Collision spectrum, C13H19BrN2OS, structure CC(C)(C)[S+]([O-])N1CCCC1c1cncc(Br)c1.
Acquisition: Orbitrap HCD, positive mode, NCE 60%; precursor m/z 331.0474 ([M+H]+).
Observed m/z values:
68.049|45 C4H6N+
70.065|182 C4H8N+
118.065|127 C8H8N+
119.060|71
145.076|203 C9H9N2+
146.084|89 C9H10N2+
149.029|83
156.952|67 C5H4BrN+
157.960|77 C5H5BrN+
170.968|325 C6H6BrN+
182.955|307 C6H4BrN2+
183.976|152 C7H7BrN+
195.975|62 C8H7BrN+
196.971|588 C7H6BrN2+
197.979|423 C7H7BrN2+
207.976|70 C9H7BrN+
222.987|111 C9H8BrN2+
225.002|1000 C9H10BrN2+
227.948|59
254.958|526 C9H8BrN2S+
